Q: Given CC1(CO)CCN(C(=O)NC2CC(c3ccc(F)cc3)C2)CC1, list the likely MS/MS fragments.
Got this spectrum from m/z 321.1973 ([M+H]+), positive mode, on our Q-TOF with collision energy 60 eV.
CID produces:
S [>30%]: [109.046]
M [5-30%]: [70.066 83.030 83.086 112.113 127.055 128.063 129.070 130.123 133.046 134.053 147.061 149.077]
W [<5%]: [82.065 84.081 95.087 96.081 101.039 121.046]
